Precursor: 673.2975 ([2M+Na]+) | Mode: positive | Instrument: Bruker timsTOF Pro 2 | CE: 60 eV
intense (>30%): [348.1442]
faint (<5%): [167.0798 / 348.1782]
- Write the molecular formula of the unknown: C17H19N5O2
- Exercise: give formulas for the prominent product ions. 348.1442 C17H19N5NaO2+
- Canonical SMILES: N#Cc1ccc(CC(=O)N2CCCC(O)(Cn3ccnn3)C2)cc1
